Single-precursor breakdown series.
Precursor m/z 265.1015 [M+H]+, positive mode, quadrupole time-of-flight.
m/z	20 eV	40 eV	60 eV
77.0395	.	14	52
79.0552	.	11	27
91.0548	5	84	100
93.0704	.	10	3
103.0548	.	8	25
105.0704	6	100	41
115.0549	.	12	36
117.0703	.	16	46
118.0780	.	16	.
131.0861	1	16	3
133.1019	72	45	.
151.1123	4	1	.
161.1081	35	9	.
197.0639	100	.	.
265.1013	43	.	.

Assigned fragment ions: 197.0639 C10H13O2S+; 133.1019 C10H13+; 131.0861 C10H11+; 118.0780 C9H10+; 117.0703 C9H9+; 115.0549 C9H7+; 79.0552 C6H7+; 77.0395 C6H5+
What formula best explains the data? C13H16N2O2S
Structure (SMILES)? CC(C)(C)c1ccc(S(=O)(=O)n2ccnc2)cc1
